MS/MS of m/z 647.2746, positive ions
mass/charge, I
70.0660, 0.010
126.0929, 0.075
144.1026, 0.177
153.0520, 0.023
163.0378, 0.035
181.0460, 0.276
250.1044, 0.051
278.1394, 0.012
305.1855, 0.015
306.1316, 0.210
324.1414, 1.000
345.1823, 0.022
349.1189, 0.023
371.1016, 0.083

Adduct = [2M+H]+
Formula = C17H19F2NO3
Rdbe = 8
Groups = carboxylic acid, amide, benzene ring, aryl fluoride
Smiles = CC(CN(C(=O)C1CC1c1cccc(F)c1F)C1CC1)C(=O)O
Name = 3-{N-cyclopropyl-1-[2-(2,3-difluorophenyl)cyclopropyl]formamido}-2-methylpropanoic acid
Instrument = Bruker timsTOF Pro 2
Collision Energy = stepped 20/40/60 eV
Ccs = 240.3
